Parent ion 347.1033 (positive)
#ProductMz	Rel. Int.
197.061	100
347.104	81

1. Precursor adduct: [M+H]+
2. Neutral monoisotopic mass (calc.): 346.0954
3. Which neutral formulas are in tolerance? C20H14N2O4 (+1.9 ppm), C8H14F4N8OS (+3.7 ppm), C11H13F3N8S (+7.0 ppm), C17H15F5O2 (-9.2 ppm); 98 CHNOPSFCl formulas within 10 ppm
4. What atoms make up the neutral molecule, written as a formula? C20H14N2O4
5. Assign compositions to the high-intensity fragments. 197.061 C13H9O2+
6. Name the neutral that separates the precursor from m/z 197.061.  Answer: C7H6N2O2
7. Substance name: N-(2-oxo-2,3-dihydro-1,3-benzoxazol-5-yl)-2-phenoxybenzamide
8. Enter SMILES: c1ccccc1Oc1ccccc1C(=O)Nc1ccc2oc(=O)[nH]c2c1
9. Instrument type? Bruker timsTOF Pro 2
10. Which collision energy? 20 eV
11. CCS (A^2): 187.8
